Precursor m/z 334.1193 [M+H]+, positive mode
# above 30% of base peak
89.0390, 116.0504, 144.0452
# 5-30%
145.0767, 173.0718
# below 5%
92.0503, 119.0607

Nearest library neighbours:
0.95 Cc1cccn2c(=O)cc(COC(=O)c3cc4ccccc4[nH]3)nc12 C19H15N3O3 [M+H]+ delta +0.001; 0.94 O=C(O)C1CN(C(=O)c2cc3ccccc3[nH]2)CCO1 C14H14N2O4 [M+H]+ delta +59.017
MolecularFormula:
C19H15N3O3
Give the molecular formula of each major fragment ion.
173.0718 C10H9N2O+; 145.0767 C9H9N2+; 144.0452 C9H6NO+; 116.0504 C8H6N+
Compound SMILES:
Cc1cccc2nc(COC(=O)c3cc4ccccc4[nH]3)cc(=O)n12
Putative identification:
{6-methyl-4-oxo-4H-pyrido[1,2-a]pyrimidin-2-yl}methyl 1H-indole-2-carboxylate
MS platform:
Bruker timsTOF Pro 2
Collision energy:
60 eV
Collision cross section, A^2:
181.3
